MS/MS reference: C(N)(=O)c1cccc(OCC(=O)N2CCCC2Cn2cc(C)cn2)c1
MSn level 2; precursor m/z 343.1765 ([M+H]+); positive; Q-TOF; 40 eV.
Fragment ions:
125.0842 (999), 97.0891 (257), 261.1231 (243), 83.0729 (177), 206.1290 (168), 84.0808 (137), 82.0653 (124), 244.0963 (123)
CCS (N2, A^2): 173.5
